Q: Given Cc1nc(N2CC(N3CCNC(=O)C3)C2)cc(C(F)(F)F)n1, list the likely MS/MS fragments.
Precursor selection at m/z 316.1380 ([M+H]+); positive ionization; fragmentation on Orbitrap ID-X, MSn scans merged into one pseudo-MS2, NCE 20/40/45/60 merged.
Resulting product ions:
**big peaks** 190.059; 316.138
**mid-size peaks** 54.034; 79.029; 85.076; 95.010; 99.035; 111.091; 122.021; 129.026; 149.032; 216.074
**small peaks** 52.018; 56.049; 188.063; 288.143
